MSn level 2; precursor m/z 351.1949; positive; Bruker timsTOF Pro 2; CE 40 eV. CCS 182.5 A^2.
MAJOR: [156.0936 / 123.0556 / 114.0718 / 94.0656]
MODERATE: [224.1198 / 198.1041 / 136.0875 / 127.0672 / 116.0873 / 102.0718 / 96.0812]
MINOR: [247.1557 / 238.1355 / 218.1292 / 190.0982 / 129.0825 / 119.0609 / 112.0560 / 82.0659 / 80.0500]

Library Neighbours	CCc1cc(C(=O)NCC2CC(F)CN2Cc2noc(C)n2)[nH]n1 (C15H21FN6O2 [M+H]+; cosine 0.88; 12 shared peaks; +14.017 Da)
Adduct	[M+H]+
Neutral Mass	350.1867
Candidate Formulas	C16H23FN6O2 (+2.8 ppm), C16H26N6OS (-3.6 ppm), C17H32Cl2N2O (-4.4 ppm); 43 CHNOPSFCl formulas within 10 ppm
Formula	C16H23FN6O2
Fragments	123.0556 C6H7N2O+, 114.0718 C6H9FN+, 94.0656 C6H8N+
Smiles	CCc1cc(C(=O)N(C)CC2CC(F)CN2Cc2noc(C)n2)[nH]n1
